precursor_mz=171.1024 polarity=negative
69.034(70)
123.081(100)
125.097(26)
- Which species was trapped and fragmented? [M-H]-
- Formula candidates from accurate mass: C9H16O3 (-1.6 ppm)
- What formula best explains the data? C9H16O3
- What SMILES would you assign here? CCC1CCC(O)(C(=O)O)CC1
- Instrument: Orbitrap ID-X
- CE: 60% (normalized)
